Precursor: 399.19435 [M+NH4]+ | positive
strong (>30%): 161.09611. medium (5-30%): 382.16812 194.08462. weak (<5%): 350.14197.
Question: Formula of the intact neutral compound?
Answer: C19H27NO5S
Question: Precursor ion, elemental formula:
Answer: C19H31N2O5S+
Question: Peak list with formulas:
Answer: 382.16812 C19H28NO5S+, 194.08462 C7H16NO3S+, 161.09611 C11H13O+
Question: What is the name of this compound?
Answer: N-(1,1-dioxo-1lambda6-thiolan-3-yl)-N-(2-methoxyethyl)-2,2-dimethyl-3,4-dihydro-2H-1-benzopyran-4-carboxamide
Question: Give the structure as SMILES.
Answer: O=S1(=O)CCC(N(CCOC)C(=O)C2CC(C)(C)Oc3ccccc32)C1
Question: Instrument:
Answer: Orbitrap ID-X
Question: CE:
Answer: NCE 20
